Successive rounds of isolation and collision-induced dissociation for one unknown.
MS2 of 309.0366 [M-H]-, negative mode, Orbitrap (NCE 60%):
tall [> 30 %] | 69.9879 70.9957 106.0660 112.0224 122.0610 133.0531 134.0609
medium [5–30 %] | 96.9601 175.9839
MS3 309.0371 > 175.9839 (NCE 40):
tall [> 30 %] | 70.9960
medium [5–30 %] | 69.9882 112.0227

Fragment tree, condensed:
C13H13N2O3S2- -(C8H7NO)-> C5H6NO2S2-
Deduce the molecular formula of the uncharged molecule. C13H14N2O3S2
Canonical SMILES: Cc1nc(C)c(S(=O)(=O)Nc2ccc3c(c2)COC3)s1
